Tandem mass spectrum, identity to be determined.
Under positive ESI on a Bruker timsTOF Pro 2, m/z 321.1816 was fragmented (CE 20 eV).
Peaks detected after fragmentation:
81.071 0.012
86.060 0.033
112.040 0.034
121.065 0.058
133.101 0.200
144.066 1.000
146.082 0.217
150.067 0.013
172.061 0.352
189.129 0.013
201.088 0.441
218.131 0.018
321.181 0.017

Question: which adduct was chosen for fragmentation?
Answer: [M+H]+
Question: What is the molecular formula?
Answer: C17H24N2O4
Question: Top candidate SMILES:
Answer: COC(=O)C1CN(C(=O)NCc2c(C)cc(C)cc2C)CCO1
